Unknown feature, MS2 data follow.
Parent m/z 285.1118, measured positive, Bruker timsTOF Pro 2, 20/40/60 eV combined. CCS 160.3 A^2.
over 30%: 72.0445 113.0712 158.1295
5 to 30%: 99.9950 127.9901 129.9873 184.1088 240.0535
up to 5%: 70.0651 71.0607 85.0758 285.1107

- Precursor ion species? [M+H]+
- Formula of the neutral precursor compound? C12H17ClN4O2
- Canonical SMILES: CN(C)C(=O)N1CCN(C(=O)c2cc(Cl)c[nH]2)CC1
- What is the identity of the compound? 4-(4-chloro-1H-pyrrole-2-carbonyl)-N,N-dimethylpiperazine-1-carboxamide
